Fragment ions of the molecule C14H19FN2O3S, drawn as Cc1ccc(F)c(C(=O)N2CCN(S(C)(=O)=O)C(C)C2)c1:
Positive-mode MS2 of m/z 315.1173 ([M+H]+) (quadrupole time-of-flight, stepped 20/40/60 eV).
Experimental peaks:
intense [>30%] | 109.045 [C7H6F+],137.040 [C8H6FO+]
moderate [5-30%] | 83.029,315.118 [C14H20FN2O3S+]
CCS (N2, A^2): 165.0
